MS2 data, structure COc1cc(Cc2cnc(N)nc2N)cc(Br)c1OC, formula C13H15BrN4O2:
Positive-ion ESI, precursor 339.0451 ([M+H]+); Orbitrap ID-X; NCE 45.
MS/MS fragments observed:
strong (>30%): 123.0663 [C5H7N4+] 323.0136 [C12H12BrN4O2+]
medium (5-30%): 215.0927 [C11H11N4O+] 216.1006 [C11H12N4O+] 244.0954 [C12H12N4O2+] 295.0190 [C11H12BrN4O+] 324.0213 [C12H13BrN4O2+] 339.0448 [C13H16BrN4O2+]
